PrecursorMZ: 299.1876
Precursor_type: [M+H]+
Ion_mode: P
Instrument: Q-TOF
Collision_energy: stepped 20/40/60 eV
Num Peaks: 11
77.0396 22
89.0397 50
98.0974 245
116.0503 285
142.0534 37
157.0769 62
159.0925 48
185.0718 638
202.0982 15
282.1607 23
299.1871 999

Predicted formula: C17H22N4O. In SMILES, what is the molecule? Cn1nc(-c2ccccc2)cc1C(=O)NCC1CCNCC1.
